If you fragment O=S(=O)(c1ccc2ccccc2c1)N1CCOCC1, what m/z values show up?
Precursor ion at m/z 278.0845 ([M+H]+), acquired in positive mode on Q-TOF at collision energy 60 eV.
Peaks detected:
77.0387|13 [C6H5+],
86.0601|2 [C4H8NO+],
101.0388|6,
126.0470|10 [C10H6+],
127.0548|100 [C10H7+]
CCS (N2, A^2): 158.5
